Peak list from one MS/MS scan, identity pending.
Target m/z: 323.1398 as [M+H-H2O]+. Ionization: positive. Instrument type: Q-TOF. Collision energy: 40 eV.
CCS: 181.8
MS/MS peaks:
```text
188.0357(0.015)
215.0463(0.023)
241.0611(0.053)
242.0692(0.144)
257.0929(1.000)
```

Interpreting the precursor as [M+H-H2O]+ gives M = 323.1398 + 17.0033, i.e. 340.1431 Da.
Formula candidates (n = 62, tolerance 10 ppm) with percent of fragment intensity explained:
C12H20N8O2S +0.3 ppm, 100%
C13H26Cl2N4O2 -0.6 ppm, 100%
C19H20N2O4 +2.3 ppm, 100%
C17H22F2N2OS +2.9 ppm, 100%
Coverage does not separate C19H20N2O4 from C12H20N8O2S; the formula is C19H20N2O4 (+2.3 ppm, RDBE 11).
Fragment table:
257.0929 C14H13N2O3+, loss of C5H6
242.0692 C13H10N2O3+, loss of C6H9
241.0611 C13H9N2O3+, loss of C6H10
Formula C19H20N2O4 - structure CC(C)c1nc2cc(NC(=O)C3C4C=CC(C4)C3C(=O)O)ccc2o1.
